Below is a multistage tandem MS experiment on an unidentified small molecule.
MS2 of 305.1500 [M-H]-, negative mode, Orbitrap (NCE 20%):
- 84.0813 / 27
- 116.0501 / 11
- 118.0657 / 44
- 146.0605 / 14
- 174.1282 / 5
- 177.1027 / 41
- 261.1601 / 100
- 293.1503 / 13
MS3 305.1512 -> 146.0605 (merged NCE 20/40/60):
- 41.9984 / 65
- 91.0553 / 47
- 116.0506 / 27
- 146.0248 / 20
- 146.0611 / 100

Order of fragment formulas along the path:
C16H21N2O4- -(C7H13NO3)-> C9H8NO-
{"formula": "C16H22N2O4", "smiles": "Cc1cccc(C(NC(=O)N(C)C2CCOCC2)C(=O)O)c1"}
